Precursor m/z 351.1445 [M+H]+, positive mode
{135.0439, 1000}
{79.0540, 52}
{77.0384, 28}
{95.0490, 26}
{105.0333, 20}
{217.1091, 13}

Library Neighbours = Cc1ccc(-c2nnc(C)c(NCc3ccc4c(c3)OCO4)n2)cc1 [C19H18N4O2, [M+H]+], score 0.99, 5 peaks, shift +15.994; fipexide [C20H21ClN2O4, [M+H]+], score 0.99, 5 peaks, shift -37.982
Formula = C19H18N4O3
Precursor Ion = C19H19N4O3+
Smiles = COc1cccc(-c2cc(NCc3ccc4c(c3)OCO4)nc(N)n2)c1
Instrument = Orbitrap ID-X
Collision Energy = NCE 60%
